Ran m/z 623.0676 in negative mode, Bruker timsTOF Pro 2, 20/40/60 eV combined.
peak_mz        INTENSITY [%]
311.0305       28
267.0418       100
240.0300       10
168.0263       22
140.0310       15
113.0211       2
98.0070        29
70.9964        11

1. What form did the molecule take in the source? [2M-H]-
2. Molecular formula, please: C13H10F2N2O3S
3. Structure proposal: Cc1ncsc1C(=O)NC(C(=O)O)c1ccc(F)c(F)c1
